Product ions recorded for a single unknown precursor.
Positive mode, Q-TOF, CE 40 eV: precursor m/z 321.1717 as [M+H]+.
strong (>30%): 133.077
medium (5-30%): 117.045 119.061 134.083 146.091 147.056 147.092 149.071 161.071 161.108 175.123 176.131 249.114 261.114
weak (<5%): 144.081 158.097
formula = C19H20N4O
smiles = Cc1nc(C(=O)N2c3ccccc3N(C)CCC2C)ccc1C#N
name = 6-(2,5-dimethyl-2,3,4,5-tetrahydro-1H-1,5-benzodiazepine-1-carbonyl)-2-methylpyridine-3-carbonitrile
